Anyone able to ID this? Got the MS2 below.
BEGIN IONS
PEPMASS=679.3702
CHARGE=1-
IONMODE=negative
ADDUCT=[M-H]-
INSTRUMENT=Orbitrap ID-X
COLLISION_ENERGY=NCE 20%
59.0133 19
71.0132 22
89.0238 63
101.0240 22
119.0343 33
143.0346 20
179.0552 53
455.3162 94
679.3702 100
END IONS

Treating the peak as [M-H]- leaves a neutral of 679.3702 + 1.0073 = 680.3775 Da.
282 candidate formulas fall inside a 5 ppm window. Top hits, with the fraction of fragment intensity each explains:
C32H52F4N4O7 +0.4 ppm, 100%
C36H56O12 +0.4 ppm, 100%
C29H56N6O10S -0.6 ppm, 100%
C30H49FN10O7 +0.7 ppm, 100%
Parsimony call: C36H56O12 (+0.4 ppm, RDBE 9) beats C32H52F4N4O7, which covers the fragments equally but needs more heteroatom kinds.
MS2 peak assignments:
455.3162 C29H43O4-, loss of C7H12O8
179.0552 C6H11O6-, loss of C30H44O6
119.0343 C4H7O4-, loss of C32H48O8
101.0240 C4H5O3-, loss of C32H50O9
89.0238 C3H5O3-, loss of C33H50O9
Explained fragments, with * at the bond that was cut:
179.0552 *OC1OC(CO)C(O)C(O)C1O
119.0343 *OC(CO)C(O)C(*)O
Known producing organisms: Polygala tenuifolia, Polygala japonica and others
Confirmed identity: Tenuifolin, C36H56O12, CC1(C)CCC2(C(=O)O)CCC3(CO)C(=CCC4C5(C)CC(O)C(OC6OC(CO)C(O)C(O)C6O)C(C)(C(=O)O)C5CCC43C)C2C1
